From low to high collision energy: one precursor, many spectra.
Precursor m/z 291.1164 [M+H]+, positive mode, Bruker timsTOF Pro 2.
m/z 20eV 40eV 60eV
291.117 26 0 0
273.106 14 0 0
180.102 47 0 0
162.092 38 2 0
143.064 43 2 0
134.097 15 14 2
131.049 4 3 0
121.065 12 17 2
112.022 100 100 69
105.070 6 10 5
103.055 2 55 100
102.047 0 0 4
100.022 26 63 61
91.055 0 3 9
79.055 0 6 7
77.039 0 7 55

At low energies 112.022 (C5H6NS+) dominates the spectrum; 103.055 (C8H7+) does so at high energies.
fragments: 273.106 C15H17N2OS+; 180.102 C10H14NO2+; 162.092 C10H12NO+; 143.064 C6H11N2S+; 134.097 C9H12N+; 121.065 C8H9O+; 112.022 C5H6NS+; 105.070 C8H9+
formula: C15H18N2O2S
smiles: CN(CCc1nccs1)C(=O)C(CO)c1ccccc1
